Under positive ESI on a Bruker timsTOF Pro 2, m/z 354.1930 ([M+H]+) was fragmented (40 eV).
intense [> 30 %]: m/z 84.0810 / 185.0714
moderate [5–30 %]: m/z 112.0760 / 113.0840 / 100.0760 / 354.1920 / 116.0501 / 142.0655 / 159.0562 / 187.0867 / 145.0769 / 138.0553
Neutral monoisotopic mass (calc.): 353.1852. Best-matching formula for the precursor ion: C19H24N5O2+. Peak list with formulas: 185.0714 C11H9N2O+, 112.0760 C6H10NO+, 84.0810 C5H10N+. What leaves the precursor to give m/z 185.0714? C8H15N3O. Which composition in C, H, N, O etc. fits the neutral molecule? C19H23N5O2. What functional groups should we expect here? tertiary amine; benzene ring; morpholine; imidazole. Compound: (2R,6R)-2,4-dimethyl-6-(3-{3-[(2-methyl-1H-imidazol-1-yl)methyl]phenyl}-1,2,4-oxadiazol-5-yl)morpholine. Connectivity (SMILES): Cc1nccn1Cc1cccc(-c2noc(C3CN(C)CC(C)O3)n2)c1.
